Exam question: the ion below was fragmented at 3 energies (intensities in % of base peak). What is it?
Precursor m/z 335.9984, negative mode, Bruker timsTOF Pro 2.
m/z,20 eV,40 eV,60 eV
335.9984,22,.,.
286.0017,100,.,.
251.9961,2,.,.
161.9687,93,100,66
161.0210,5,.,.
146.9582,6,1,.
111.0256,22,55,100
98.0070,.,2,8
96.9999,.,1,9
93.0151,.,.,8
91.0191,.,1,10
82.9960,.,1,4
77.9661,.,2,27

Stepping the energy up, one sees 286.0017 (C11H9FNO3S2-) lose its lead to 111.0256 (C6H4FO-).
{"adduct": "[M-H]-", "fragments": "286.0017 C11H9FNO3S2-; 161.9687 C4H4NO2S2-; 111.0256 C6H4FO-; 77.9661 NO2S-", "formula": "C12H10F3NO3S2", "smiles": "O=S(=O)(NCc1c(F)cccc1OC(F)F)c1ccsc1", "name": "N-{[2-(difluoromethoxy)-6-fluorophenyl]methyl}thiophene-3-sulfonamide"}
